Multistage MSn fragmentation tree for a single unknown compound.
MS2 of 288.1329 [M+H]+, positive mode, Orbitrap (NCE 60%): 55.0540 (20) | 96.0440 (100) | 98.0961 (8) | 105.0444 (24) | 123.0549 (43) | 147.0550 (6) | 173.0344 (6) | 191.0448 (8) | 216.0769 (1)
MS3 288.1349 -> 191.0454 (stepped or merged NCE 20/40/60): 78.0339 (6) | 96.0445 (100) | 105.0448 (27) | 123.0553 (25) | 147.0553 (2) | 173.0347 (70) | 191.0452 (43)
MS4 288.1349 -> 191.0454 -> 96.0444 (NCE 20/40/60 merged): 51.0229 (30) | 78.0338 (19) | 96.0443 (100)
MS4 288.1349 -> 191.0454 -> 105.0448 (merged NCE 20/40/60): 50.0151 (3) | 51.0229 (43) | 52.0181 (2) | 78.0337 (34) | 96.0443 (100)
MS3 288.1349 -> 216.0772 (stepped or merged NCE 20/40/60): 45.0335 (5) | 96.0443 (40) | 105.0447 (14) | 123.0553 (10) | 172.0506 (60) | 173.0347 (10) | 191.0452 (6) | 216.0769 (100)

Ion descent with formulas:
C15H18N3O3+ -(C4H8O)-> C11H10N3O2+
Question: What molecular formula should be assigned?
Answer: C15H17N3O3
Question: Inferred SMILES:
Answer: O=C(c1cnc2ccccn2c1=O)N(CCO)C1CCC1
Question: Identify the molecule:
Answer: N-cyclobutyl-N-(2-hydroxyethyl)-4-oxo-4H-pyrido[1,2-a]pyrimidine-3-carboxamide
